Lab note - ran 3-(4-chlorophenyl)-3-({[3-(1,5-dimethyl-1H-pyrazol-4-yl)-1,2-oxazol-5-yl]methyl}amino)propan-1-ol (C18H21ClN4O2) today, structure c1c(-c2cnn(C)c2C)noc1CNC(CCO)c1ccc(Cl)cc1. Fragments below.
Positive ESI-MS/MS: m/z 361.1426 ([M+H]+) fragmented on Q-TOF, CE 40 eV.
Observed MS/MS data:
103.0547	12	C8H7+
121.0768	3	C7H9N2+
125.0157	100	C7H6Cl+
136.0876	8	C7H10N3+
139.0314	43	C8H8Cl+
148.0876	4	C8H10N3+
151.0313	3	C9H8Cl+
164.0822	4	C8H10N3O+
176.0823	3	C9H10N3O+
193.1089	24	C9H13N4O+
Ion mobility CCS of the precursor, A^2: 194.2
